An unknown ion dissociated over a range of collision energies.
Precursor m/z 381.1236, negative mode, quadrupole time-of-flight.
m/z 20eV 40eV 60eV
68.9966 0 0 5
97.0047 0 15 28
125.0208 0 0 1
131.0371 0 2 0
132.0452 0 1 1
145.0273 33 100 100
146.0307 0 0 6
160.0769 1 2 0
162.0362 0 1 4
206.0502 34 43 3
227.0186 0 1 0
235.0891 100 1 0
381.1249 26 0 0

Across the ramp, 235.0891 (C12H12FN2O2-) is the base peak at the low end and 145.0273 (C7H4F3-) at the high end.
Adduct: [M-H]-
Fragments: 235.0891 C12H12FN2O2-, 206.0502 C10H7FN2O2-, 145.0273 C7H4F3-
Formula: C19H18F4N2O2
Smiles: CCN(CC(=O)NCc1ccc(F)cc1)C(=O)c1ccccc1C(F)(F)F
